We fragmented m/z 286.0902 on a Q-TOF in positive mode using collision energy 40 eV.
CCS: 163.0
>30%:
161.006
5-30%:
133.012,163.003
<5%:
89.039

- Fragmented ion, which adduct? [M+H-NH3]+
- So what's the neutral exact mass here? 302.1089
- Elemental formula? C16H18N2O2S
- Identify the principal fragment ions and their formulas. 161.006 C9H5OS+, 133.012 C8H5S+
- how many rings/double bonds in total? 9
- What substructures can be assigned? amide; benzene ring; thiophene
- Proposed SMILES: CN(C(=O)c1csc2ccccc12)C1(C(N)=O)CCCC1
